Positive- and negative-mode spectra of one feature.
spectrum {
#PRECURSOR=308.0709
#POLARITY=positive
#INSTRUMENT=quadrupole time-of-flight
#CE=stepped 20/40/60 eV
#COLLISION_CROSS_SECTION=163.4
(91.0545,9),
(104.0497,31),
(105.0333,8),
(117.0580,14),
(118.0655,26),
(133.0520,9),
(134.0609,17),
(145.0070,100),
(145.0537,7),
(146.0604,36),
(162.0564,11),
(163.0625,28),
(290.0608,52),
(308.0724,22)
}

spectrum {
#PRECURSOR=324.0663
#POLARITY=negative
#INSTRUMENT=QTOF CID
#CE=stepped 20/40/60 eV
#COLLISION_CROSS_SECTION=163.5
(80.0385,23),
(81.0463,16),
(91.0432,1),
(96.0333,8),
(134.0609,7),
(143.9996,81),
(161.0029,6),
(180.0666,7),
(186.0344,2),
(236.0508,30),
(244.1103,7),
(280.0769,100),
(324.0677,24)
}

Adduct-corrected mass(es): 325.0742 from 308.0709 as [M+H-H2O]+, 325.0736 from 324.0663 as [M-H]-.
Which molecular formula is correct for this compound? C13H15N3O5S. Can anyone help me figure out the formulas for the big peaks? from the [M+H-H2O]+ precursor, 290.0608 C13H12N3O3S+; 163.0625 C9H9NO2+; 146.0604 C9H8NO+; 145.0070 C4H5N2O2S+; 104.0497 C7H6N+. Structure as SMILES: Cc1[nH]ncc1S(=O)(=O)N(CCO)c1ccccc1C(=O)O. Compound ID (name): 2-[N-(2-hydroxyethyl)-5-methyl-1H-pyrazole-4-sulfonamido]benzoic acid.
